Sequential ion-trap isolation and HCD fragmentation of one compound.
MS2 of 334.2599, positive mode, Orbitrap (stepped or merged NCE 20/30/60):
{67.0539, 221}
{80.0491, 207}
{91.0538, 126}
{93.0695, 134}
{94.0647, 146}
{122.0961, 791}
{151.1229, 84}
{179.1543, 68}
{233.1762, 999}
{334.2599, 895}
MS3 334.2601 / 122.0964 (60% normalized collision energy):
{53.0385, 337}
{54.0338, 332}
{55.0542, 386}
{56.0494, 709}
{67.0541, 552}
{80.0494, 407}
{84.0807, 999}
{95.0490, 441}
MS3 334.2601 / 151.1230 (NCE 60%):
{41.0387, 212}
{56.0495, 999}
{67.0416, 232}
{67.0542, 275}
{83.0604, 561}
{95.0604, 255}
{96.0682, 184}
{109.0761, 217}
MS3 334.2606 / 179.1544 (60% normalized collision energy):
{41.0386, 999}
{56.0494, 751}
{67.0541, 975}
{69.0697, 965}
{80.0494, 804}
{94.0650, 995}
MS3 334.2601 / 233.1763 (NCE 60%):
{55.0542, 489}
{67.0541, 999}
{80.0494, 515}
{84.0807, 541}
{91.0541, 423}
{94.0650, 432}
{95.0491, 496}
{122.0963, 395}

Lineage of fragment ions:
C18H32N5O+, minus C10H20N4O gives C8H12N+
C18H32N5O+, minus C9H17N3O gives C9H15N2+
C18H32N5O+, minus C7H13N3O gives C11H19N2+
C18H32N5O+, minus C5H11NO gives C13H21N4+
1. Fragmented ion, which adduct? [M+H]+
2. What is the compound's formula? C18H31N5O
3. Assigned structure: c1c(CN2CCC(NC3CCOCC3)CC2)nnn1C1CCCC1
4. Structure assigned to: 1-[(1-cyclopentyl-1H-1,2,3-triazol-4-yl)methyl]-N-(oxan-4-yl)piperidin-4-amine
